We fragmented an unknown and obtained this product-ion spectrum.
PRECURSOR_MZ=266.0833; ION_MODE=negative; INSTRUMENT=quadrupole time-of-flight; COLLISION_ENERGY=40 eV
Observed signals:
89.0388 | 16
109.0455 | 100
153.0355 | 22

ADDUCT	[M-H]-
FORMULA	C13H14FNO4
NAME	4-(3-fluoro-4-methylbenzoyl)morpholine-3-carboxylic acid
SMILES	Cc1ccc(C(=O)N2CCOCC2C(=O)O)cc1F
